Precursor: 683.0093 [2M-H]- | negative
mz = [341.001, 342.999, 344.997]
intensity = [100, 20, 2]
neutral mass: 342.0077
formula: C13H11ClN2O5S
instrument: Bruker timsTOF Pro 2
collision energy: 20 eV
ccs: 230.2
